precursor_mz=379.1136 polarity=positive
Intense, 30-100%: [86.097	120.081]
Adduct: [M+H]+
Formula: C17H23BrN4O
Fragments: 120.081 C8H10N+, 86.097 C5H12N+
Rdbe: 8
Smiles: CC(C)CC(N)C(=O)Nc1ccc(CCn2cc(Br)cn2)cc1
Instrument: Bruker timsTOF Pro 2
Collision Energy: 40 eV
Ccs: 178.8
